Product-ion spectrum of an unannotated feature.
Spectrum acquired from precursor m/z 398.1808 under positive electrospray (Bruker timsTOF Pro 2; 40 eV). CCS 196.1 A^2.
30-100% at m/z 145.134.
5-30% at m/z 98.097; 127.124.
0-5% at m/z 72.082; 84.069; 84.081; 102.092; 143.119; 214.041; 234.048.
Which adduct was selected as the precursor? [M+H]+
neutral_monoisotopic_mass: 397.1726
Single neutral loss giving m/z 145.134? C11H6F3N3O
Which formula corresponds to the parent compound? C18H22F3N5O2
Which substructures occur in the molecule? alcohol, tertiary amine, urea, benzene ring, piperazine, pyrazole, trifluoromethyl
Structure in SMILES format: CC(O)CN1CCN(C(=O)Nc2cnn(-c3ccccc3)c2C(F)(F)F)CC1
